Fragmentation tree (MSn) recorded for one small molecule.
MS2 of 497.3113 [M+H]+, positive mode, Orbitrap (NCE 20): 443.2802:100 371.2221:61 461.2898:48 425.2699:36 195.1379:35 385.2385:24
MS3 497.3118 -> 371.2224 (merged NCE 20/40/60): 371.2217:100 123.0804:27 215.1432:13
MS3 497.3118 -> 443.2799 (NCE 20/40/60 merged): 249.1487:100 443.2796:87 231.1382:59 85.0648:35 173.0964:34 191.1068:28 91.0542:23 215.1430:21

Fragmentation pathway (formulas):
C27H45O8+ -(C4H14O4)-> C23H31O4+
C27H45O8+ -(H6O3)-> C27H39O5+
{"formula": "C27H44O8", "np_class": "Terpenoids / Steroids", "smiles": "CC(O)(CO)CCC(O)C(C)(O)C1CCC2(O)C3=CC(=O)C4CC(O)C(O)CC4(C)C3CCC12C"}
